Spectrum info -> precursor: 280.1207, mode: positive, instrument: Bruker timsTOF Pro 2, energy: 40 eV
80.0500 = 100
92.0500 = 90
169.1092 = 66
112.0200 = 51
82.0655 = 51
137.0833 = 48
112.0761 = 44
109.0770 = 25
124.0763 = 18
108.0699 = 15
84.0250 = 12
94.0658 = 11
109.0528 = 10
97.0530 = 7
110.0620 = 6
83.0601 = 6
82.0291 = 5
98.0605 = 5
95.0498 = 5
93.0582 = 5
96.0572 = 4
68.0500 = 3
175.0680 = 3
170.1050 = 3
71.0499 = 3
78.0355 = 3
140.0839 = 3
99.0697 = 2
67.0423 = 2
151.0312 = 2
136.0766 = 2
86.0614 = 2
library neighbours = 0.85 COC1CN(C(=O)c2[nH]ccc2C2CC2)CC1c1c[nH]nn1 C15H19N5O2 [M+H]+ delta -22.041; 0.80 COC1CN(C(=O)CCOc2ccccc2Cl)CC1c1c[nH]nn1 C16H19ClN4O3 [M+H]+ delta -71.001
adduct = [M+H]+
neutral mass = 279.1132
formula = C12H14FN5O2
smiles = COC1CN(C(=O)c2cc(F)c[nH]2)CC1c1c[nH]nn1
name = 4-[(3S,4S)-1-(4-fluoro-1H-pyrrole-2-carbonyl)-4-methoxypyrrolidin-3-yl]-1H-1,2,3-triazole
